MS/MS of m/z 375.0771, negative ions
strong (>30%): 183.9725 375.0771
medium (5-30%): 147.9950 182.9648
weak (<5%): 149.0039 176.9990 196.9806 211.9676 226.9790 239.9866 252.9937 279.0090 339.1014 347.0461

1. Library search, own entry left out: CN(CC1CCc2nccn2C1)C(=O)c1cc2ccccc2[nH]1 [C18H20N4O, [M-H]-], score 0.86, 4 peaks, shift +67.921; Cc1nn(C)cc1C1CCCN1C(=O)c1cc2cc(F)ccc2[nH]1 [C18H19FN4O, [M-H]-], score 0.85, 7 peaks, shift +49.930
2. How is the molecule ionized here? [M-H]-
3. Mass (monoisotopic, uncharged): 376.0858
4. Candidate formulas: C11H14ClF5N6O (+1.6 ppm), C18H18Cl2N4O (-3.7 ppm), C12H9F5N8O (+6.5 ppm), C12H18F2O11 (+7.1 ppm), C10H14FN8O5P (+9.3 ppm); 163 CHNOPSFCl formulas within 10 ppm
5. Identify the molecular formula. C18H18Cl2N4O
6. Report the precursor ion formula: C18H17Cl2N4O-
7. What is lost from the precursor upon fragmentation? ClH (hydrogen chloride) to 339.1014
8. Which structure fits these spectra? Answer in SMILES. Cc1nn(C)cc1C1CCCN1C(=O)c1[nH]c2ccc(Cl)cc2c1Cl
9. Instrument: Bruker timsTOF Pro 2
10. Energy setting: 40 eV
11. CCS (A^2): 194.9
